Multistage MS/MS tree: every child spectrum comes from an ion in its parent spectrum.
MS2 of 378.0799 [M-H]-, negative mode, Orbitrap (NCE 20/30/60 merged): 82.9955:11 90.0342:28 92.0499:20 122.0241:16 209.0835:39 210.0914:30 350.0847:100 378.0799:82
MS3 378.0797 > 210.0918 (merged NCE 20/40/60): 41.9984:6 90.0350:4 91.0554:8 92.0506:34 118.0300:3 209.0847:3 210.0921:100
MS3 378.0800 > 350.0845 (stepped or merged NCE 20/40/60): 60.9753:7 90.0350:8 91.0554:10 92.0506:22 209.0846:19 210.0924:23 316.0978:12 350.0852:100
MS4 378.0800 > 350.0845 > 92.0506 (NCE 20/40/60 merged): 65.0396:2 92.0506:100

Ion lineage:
C21H16NO4S- -(C7H4O3S)-> C14H12NO-
C21H16NO4S- -(CO)-> C20H16NO3S- -(C14H10O3S)-> C6H6N-
formula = C21H17NO4S
smiles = Cc1ccc(C(=O)Nc2cccc(C(=O)OCC(=O)c3cccs3)c2)cc1
name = 2-oxo-2-(2-thienyl)ethyl 3-[(4-methylbenzoyl)amino]benzoate
